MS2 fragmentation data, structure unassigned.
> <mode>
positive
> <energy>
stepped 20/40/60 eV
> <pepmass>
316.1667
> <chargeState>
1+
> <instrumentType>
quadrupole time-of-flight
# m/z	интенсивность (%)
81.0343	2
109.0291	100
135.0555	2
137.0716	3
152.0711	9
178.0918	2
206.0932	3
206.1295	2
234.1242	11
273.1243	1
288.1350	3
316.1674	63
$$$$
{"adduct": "[M+H]+", "formula": "C17H21N3O3", "smiles": "CCOc1cccc(N2CCN(C(=O)c3occc3C)CC2)n1", "name": "1-(6-ethoxypyridin-2-yl)-4-(3-methylfuran-2-carbonyl)piperazine"}
